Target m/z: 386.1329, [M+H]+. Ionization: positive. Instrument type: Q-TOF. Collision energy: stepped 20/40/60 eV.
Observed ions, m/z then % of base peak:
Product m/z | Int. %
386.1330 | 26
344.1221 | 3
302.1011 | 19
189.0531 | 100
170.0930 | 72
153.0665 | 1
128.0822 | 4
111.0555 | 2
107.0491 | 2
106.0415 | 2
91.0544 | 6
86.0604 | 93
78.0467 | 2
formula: C17H18F3N3O4
smiles: Cc1nc(C2COCCN2C(=O)Cc2cccc(OCC(F)(F)F)c2)no1
name: 1-[3-(5-methyl-1,2,4-oxadiazol-3-yl)morpholin-4-yl]-2-[3-(2,2,2-trifluoroethoxy)phenyl]ethan-1-one
